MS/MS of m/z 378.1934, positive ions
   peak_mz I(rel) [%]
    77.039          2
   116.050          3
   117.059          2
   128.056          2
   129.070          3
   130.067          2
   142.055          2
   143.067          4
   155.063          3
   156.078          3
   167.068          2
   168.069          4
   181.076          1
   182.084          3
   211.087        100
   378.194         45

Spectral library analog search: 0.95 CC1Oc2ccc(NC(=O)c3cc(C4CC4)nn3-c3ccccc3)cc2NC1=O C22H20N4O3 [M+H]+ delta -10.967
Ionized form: [M+H]+
Candidate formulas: C14H28F4N3O2P (+1.6 ppm), C21H23N5O2 (+2.5 ppm), C11H29F2N7OS2 (+4.8 ppm), C14H28FN7S2 (+7.8 ppm); 59 CHNOPSFCl formulas within 10 ppm
Give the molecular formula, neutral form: C21H23N5O2
Parent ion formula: C21H24N5O2+
Assign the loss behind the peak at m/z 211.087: C8H13N3O
Which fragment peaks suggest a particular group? 77.039 = phenyl
Rings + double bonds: 13
Moieties: amide; benzene ring; piperidine; pyrazole
Give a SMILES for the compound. Cc1noc(C2CCCN(C(=O)c3cc(C4CC4)nn3-c3ccccc3)C2)n1
Which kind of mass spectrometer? Bruker timsTOF Pro 2
Which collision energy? stepped 20/40/60 eV
Collision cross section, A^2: 190.4
